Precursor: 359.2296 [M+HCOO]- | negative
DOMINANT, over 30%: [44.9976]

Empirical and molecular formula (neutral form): C15H30N4O3
Proposed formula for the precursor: C16H31N4O5-
SMILES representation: COCCNC(=O)NCC1CCN(C(=O)NC(C)(C)C)CC1
Instrument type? Orbitrap ID-X
Energy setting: 60% (normalized)
